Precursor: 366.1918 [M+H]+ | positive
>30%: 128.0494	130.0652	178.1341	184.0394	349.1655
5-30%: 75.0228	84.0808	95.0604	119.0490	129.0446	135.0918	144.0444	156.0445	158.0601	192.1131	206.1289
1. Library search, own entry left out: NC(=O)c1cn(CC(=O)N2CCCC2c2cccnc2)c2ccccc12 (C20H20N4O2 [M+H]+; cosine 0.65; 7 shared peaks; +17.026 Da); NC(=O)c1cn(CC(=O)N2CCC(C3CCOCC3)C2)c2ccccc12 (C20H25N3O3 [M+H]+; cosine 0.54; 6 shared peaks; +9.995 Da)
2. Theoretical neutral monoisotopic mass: 365.1852
3. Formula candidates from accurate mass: C20H31NOS2 (-0.5 ppm), C15H23F4N5O (+1.8 ppm), C20H23N5O2 (-1.8 ppm), C19H27NO6 (+1.9 ppm), C12H25ClFN9O (-2.6 ppm); 22 CHNOPSFCl formulas within 5 ppm
4. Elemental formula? C20H23N5O2
5. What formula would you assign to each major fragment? 349.1655 C20H21N4O2+, 184.0394 C11H6NO2+, 178.1341 C10H16N3+, 130.0652 C9H8N+, 128.0494 C9H6N+
6. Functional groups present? amide, benzene ring, indole, piperidine, pyrazole
7. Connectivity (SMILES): Cc1cc(C2CCCN(C(=O)Cn3cc(C(N)=O)c4ccccc43)C2)n[nH]1
8. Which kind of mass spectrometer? Orbitrap ID-X, MSn scans merged into one pseudo-MS2
9. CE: merged NCE 20/30/40/60
